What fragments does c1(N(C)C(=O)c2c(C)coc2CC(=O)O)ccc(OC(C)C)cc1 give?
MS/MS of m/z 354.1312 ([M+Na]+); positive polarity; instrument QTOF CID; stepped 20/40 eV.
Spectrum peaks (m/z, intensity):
Product m/z|int|label
122.0797|50|
147.0906|44|
189.0159|100|C8H6NaO4+
354.1331|74|C18H21NNaO5+
CCS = 188.9
